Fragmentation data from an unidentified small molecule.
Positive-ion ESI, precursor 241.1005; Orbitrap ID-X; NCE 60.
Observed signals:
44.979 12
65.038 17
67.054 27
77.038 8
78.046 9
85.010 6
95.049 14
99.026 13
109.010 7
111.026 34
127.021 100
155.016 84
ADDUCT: [M+H]+
FORMULA: C11H16N2O2S
SMILES: Cc1cc(C(=O)O)sc1CN1CCNCC1
